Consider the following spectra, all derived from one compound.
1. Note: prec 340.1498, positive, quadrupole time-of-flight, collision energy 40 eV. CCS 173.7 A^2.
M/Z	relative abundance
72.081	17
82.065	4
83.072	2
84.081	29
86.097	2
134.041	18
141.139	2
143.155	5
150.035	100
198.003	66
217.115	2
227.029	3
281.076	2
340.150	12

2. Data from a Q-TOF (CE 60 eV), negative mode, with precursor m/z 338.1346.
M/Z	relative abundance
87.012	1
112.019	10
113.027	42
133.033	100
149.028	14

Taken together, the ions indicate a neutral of 339.1425 from 340.1498 as [M+H]+, 339.1419 from 338.1346 as [M-H]-.
1. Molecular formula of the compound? C16H22FN3O2S
2. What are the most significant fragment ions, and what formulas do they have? from the [M+H]+ precursor, 198.003 C8H5FNO2S+; 143.155 C8H19N2+; 134.041 C8H5FN+; 84.081 C5H10N+; 72.081 C4H10N+
3. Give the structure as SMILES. CCN(C)CC1CCN(S(=O)(=O)c2c[nH]c3cccc(F)c23)C1
